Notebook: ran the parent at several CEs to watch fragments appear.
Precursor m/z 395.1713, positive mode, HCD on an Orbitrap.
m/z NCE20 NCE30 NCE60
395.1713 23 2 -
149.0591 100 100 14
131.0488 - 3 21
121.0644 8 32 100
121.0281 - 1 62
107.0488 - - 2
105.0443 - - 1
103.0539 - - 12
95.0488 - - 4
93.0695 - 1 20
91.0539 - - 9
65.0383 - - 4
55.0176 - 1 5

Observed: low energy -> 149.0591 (C9H9O2+) base peak; high energy -> 121.0644 (C8H9O+) base peak.
Adduct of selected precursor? [M+H]+
Assign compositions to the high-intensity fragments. 149.0591 C9H9O2+, 131.0488 C9H7O+, 121.0644 C8H9O+, 121.0281 C7H5O2+, 103.0539 C8H7+, 93.0695 C7H9+
Determine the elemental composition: C21H22N4O4
Q: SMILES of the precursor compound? CCOc1ccccc1C(=O)N1CCC(n2c(=O)[nH]c3ncccc3c2=O)CC1
